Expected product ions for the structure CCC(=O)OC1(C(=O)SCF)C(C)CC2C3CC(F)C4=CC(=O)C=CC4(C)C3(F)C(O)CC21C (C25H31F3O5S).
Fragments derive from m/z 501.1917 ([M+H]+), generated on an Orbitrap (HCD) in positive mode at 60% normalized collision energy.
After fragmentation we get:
91.0540:261[C7H7+] 107.0854:388[C8H11+] 121.0647:999[C8H9O+] 159.0808:240[C11H11O+] 171.0805:504 179.0868:341[C11H12FO+] 185.0601:221[C12H9O2+] 260.1212:393[C16H17FO2+]
